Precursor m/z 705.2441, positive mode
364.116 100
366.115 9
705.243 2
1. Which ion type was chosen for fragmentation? [2M+Na]+
2. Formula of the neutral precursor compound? C14H22F3NO3S
3. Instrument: Bruker timsTOF Pro 2
4. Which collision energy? 20 eV
5. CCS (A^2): 248.9
